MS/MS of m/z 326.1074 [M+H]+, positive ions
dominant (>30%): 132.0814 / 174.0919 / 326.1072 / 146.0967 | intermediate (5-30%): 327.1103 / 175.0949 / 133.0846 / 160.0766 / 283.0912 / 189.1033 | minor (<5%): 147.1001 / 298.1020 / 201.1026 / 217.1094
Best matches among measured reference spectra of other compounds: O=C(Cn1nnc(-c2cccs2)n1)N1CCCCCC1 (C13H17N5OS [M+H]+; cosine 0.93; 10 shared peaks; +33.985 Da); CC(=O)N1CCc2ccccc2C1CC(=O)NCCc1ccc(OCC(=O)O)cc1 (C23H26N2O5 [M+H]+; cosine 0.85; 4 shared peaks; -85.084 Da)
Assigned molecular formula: C16H15N5OS
Give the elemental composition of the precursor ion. C16H16N5OS+
Calculate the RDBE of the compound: 12
Canonical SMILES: O=C(Cn1nnc(-c2cccs2)n1)N1CCc2ccccc2C1
Substance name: 1-(1,2,3,4-tetrahydroisoquinolin-2-yl)-2-[5-(thiophen-2-yl)-2H-1,2,3,4-tetrazol-2-yl]ethan-1-one
Instrument: Bruker timsTOF Pro 2
Which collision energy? 20 eV
Collision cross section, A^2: 181.7
